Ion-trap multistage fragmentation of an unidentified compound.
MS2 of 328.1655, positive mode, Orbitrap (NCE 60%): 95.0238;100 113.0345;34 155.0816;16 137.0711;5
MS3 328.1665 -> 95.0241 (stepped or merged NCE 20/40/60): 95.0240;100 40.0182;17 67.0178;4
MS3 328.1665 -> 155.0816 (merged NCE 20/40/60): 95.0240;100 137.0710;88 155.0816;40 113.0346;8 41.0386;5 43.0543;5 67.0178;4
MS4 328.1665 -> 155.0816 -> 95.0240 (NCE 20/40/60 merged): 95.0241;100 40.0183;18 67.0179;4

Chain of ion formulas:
C18H22N3O3+ -(C14H19NO2)-> C4H3N2O+
Q: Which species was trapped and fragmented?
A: [M+H]+
Q: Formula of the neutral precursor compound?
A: C18H21N3O3
Q: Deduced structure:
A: OC(=O)C1CN(C(=O)c2ccn(C(C)C)n2)CC1c1ccccc1
